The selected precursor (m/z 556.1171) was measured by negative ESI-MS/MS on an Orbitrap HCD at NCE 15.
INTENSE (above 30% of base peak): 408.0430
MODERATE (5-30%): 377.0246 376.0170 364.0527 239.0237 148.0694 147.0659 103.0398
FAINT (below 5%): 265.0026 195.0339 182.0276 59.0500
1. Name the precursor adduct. [M-H]-
2. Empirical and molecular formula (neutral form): C21H27N5O9S2
3. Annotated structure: COCC1=C(C(=O)OC(C)OC(=O)OC(C)C)N2C(=O)C(NC(=O)C(=NOC)c3csc(N)n3)C2SC1
4. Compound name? cefpodoxime proxetil
